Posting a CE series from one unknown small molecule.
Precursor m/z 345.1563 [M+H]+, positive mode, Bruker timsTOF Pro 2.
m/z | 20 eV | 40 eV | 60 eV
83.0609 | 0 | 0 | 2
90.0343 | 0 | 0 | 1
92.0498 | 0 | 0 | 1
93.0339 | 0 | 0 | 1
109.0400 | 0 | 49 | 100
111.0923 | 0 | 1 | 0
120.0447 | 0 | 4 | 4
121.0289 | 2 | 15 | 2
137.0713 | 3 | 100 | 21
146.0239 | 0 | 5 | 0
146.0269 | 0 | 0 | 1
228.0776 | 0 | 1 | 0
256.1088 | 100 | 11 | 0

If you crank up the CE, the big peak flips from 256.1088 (C14H14N3O2+) to 109.0400 (C5H5N2O+).
FORMULA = C17H20N4O4
SMILES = CCn1nc(C)cc1C(=O)Nc1ccc(C(=O)NC(C)C(=O)O)cc1
NAME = 2-{[4-(1-ethyl-3-methyl-1H-pyrazole-5-amido)phenyl]formamido}propanoic acid
